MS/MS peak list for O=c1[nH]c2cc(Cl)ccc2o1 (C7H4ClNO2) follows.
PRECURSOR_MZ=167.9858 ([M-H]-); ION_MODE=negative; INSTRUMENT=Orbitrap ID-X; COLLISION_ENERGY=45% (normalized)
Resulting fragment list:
# Mass | Rel. Int.
76.0187 | 11
132.0086 | 100
167.9853 | 51
